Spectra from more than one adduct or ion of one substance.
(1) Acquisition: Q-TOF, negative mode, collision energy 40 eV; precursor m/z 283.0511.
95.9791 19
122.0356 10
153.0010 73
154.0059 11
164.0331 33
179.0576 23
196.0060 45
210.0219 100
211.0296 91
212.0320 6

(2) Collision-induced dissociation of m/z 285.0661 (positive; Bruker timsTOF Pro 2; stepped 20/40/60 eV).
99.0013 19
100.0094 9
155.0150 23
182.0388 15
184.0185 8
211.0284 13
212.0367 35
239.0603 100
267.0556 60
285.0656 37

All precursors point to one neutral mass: 284.0584 from 283.0511 as [M-H]-; 284.0588 from 285.0661 as [M+H]+.
formula: C10H12N4O4S
fragments: from the [M-H]- precursor, 211.0296 C7H7N4O2S-; 179.0576 C7H7N4O2-
smiles: CC(Sc1nc2c([nH]1)c(=O)n(C)c(=O)n2C)C(=O)O
name: 2-[(1,3-dimethyl-2,6-dioxo-2,3,6,7-tetrahydro-1H-purin-8-yl)sulfanyl]propanoic acid
